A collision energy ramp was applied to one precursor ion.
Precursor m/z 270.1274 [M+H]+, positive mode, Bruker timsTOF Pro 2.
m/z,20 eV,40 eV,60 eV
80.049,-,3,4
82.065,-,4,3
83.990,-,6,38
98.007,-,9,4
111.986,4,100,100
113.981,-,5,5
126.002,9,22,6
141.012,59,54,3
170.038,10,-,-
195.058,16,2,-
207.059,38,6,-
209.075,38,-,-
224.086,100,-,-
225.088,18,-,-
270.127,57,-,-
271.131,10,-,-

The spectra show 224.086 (C10H14N3OS+) as the strongest signal at low energy, with 111.986 (C4H2NOS+) taking its place at high energy.
FORMULA	C12H19N3O2S
SMILES	s1cc(C(=O)N2CCCC(OCC)C2)nc1CN
